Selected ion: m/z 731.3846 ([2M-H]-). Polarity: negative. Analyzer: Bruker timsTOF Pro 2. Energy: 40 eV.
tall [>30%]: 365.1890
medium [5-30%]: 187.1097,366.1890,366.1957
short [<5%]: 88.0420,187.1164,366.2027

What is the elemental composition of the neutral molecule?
C19H27FN2O4
What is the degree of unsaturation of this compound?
7
State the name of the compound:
2-[({4-[4-(3-fluorophenyl)-3-methylbutanoyl]morpholin-2-yl}methyl)(methyl)amino]acetic acid
What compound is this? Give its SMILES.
CC(CC(=O)N1CCOC(CN(C)CC(=O)O)C1)Cc1cccc(F)c1
